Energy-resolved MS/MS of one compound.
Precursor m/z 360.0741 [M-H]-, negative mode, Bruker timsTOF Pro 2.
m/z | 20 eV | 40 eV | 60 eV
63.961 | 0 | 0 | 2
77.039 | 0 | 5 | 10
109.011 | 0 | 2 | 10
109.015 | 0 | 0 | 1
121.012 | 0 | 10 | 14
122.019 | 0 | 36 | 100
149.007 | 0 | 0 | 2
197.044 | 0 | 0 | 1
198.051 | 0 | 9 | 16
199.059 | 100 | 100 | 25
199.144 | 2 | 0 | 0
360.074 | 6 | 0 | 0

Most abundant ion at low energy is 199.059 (C13H11S-); at high energy it is 122.019 (C7H6S-).
Question: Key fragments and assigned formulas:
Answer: 199.059 C13H11S-; 198.051 C13H10S-; 122.019 C7H6S-; 121.012 C7H5S-; 77.039 C6H5-
Question: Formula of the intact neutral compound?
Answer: C18H19NO3S2
Question: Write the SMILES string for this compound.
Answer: O=C(NC1CCS(=O)(=O)C1)C(Sc1ccccc1)c1ccccc1
